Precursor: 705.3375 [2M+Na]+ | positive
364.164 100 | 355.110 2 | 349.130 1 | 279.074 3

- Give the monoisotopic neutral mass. 341.1739
- Formula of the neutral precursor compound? C19H23N3O3
- Elemental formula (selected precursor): C38H46N6NaO6+
- Index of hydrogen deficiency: 10
- Elucidated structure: CC1CCN(C(=O)NCc2cccc(C(=O)NCc3ccco3)c2)C1
- Proper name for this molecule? N-[(3-{[(furan-2-yl)methyl]carbamoyl}phenyl)methyl]-3-methylpyrrolidine-1-carboxamide
- Which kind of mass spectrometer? Bruker timsTOF Pro 2
- Collision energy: 40 eV
- Collision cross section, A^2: 261.6
